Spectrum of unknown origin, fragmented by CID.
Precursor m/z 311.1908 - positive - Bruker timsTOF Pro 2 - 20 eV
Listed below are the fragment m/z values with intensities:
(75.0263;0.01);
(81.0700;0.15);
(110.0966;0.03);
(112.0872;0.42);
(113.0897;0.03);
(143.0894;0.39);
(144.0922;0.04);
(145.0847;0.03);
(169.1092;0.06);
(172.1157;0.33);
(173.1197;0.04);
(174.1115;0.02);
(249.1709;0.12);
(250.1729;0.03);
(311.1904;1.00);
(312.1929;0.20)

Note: [M+H]+ assumed; M = 311.1908 - 1.0073 = 310.1835 Da.
10 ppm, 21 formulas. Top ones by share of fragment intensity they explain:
C12H27FN4O2S -1.1 ppm, 75%
C15H26N4OS +2.6 ppm, 77%
C13H31N2O2PS -2.8 ppm, 48%
C8H23FN10S +7.5 ppm, 55%
C15H23FN4O2 +9.7 ppm, 42%
Consensus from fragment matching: C15H26N4OS (+2.6 ppm error, RDBE 5).
Fragments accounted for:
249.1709 C13H21N4O+, loss of C2H6S
172.1157 C9H18NS+, loss of C6H9N3O
169.1092 C7H13N4O+, loss of C8H14S
143.0894 C8H15S+, loss of C7H12N4O
112.0872 C5H10N3+, loss of C10H17NOS
110.0966 C7H12N+, loss of C8H15N3OS
81.0700 C6H9+, loss of C9H18N4OS
In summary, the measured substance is CCSC1CCCCC1NCC(=O)Nc1cc(C)nn1C, of composition C15H26N4OS.
